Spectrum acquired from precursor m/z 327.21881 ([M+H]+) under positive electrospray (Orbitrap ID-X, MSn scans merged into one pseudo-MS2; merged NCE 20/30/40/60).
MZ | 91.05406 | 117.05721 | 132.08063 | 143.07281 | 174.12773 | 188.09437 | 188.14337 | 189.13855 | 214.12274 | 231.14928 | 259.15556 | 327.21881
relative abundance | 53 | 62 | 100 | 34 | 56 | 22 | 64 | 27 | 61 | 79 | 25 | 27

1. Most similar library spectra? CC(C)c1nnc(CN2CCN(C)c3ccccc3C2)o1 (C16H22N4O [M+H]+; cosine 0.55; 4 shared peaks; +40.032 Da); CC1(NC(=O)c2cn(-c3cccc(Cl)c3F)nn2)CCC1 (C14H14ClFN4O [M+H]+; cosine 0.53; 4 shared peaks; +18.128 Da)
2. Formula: C19H26N4O
3. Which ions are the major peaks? 259.15556 C14H19N4O+, 91.05406 C7H7+
4. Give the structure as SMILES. C1(NC(=O)c2nnn(-c3ccc(CCCC)cc3)c2C)CCCC1
